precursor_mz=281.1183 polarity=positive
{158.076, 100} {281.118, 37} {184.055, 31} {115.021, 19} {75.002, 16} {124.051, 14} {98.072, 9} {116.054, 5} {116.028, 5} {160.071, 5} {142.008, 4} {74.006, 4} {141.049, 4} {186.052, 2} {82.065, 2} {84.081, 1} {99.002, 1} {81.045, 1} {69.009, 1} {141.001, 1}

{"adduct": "[M+H]+", "candidate_formulas": "C11H16N6OS (+1.4 ppm), C10H18ClFN4O2 (+2.8 ppm), C13H17ClN4O (+6.9 ppm), C13H14F2N4O (-9.1 ppm), C11H13FN6O2 (+9.4 ppm); 26 CHNOPSFCl formulas within 10 ppm", "formula": "C11H16N6OS", "name": "1-(1-methyl-1H-pyrazol-4-yl)-3-[5-(2-methylpropyl)-1,3,4-thiadiazol-2-yl]urea", "smiles": "CC(C)Cc1nnc(NC(=O)Nc2cnn(C)c2)s1", "instrument": "Bruker timsTOF Pro 2", "collision_energy": "20/40/60 eV combined", "ccs": "168.3"}
